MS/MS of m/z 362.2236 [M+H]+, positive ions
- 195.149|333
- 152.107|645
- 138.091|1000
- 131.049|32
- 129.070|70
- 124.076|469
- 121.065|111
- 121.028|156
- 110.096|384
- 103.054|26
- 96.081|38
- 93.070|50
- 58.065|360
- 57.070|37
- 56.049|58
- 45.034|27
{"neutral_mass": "361.2166", "candidate_formulas": "C20H28FN3O2 (-0.6 ppm), C17H32ClF4N (+1.1 ppm), C23H27N3O (+2.5 ppm), C17H29F2N3O3 (-3.8 ppm); 15 CHNOPSFCl formulas within 5 ppm", "formula": "C20H28FN3O2", "diagnostic_ions": "57.070 = butyl cation", "smiles": "CC(C(=O)N(C)Cc1cccc(F)c1)N1CCC(N2CCCC2=O)CC1", "instrument": "Orbitrap ID-X", "collision_energy": "NCE 60"}
